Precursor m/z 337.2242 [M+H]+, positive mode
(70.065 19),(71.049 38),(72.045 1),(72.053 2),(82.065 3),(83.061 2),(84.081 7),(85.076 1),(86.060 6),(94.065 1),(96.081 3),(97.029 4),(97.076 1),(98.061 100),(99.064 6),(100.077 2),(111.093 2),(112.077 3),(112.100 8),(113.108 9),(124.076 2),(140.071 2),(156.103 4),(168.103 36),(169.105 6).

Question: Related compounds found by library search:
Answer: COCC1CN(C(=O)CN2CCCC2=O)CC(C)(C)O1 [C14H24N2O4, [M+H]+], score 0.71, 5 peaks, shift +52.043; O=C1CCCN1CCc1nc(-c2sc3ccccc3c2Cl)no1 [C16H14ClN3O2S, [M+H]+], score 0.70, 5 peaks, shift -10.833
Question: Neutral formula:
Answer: C17H28N4O3
Question: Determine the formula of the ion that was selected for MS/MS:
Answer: C17H29N4O3+
Question: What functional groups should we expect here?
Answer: amide; tertiary amine
Question: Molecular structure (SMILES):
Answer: CC(C)(C)c1nc(CN2CCCN(C(=O)C3CCCO3)CC2)no1
Question: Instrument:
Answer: Bruker timsTOF Pro 2
Question: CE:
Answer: 60 eV
Question: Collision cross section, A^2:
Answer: 179.8
